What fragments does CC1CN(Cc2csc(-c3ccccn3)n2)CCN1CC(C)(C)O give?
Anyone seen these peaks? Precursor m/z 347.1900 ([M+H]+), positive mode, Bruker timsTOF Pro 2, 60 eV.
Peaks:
high: 70.9952	105.0454	111.0925 [C6H11N2+]	175.0332 [C9H7N2S+] | mid: 78.0339 [C5H4N+]	83.0603	84.0803 [C5H10N+]	97.0763 [C5H9N2+]	98.0845 [C5H10N2+]	113.1078 [C6H13N2+]	131.0609	177.0300 | low: 70.0650 [C4H8N+]	82.0652 [C5H8N+]	96.0815 [C6H10N+]	98.0968 [C6H12N+]	112.1132 [C7H14N+]	163.0327 [C8H7N2S+]
CCS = 185.8
